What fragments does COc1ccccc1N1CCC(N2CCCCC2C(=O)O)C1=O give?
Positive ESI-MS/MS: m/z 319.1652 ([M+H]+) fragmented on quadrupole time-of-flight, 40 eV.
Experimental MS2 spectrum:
84.082, 10 | 110.097, 25 |
112.113, 19 | 121.053, 12 |
136.077, 100 | 162.092, 15 |
273.160, 88
CCS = 174.3
